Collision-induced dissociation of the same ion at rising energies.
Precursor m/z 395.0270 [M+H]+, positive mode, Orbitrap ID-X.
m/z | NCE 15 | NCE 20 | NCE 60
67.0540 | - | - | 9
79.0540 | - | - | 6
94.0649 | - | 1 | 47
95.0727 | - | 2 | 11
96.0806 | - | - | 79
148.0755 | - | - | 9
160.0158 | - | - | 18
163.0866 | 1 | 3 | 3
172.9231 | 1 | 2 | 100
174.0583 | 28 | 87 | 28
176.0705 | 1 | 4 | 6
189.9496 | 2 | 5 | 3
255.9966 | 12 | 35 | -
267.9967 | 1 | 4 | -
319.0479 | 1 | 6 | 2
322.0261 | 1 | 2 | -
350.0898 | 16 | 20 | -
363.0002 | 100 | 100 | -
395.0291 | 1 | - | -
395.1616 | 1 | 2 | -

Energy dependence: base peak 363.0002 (C12H16BrN2O4S+) at low CE -> 172.9231 (C5H2BrO2+) at high CE.
fragments	363.0002 C12H16BrN2O4S+; 255.9966 C10H11BrNO2+; 174.0583 C7H12NO2S+; 172.9231 C5H2BrO2+; 160.0158 C9H4O3+; 96.0806 C6H10N+; 95.0727 C6H9N+; 94.0649 C6H8N+
formula	C13H19BrN2O5S
smiles	COC1(CNC(=O)c2ccc(Br)o2)CCN(S(C)(=O)=O)CC1
